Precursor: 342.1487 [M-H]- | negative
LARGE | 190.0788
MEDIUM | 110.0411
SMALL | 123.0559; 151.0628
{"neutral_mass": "343.1557", "formula": "C16H18FN7O", "rdbe": "11", "smiles": "Cc1cc(NC(=O)NCCCn2ccnn2)nn1-c1cccc(F)c1", "instrument": "Bruker timsTOF Pro 2", "collision_energy": "20/40/60 eV combined", "ccs": "186.1"}
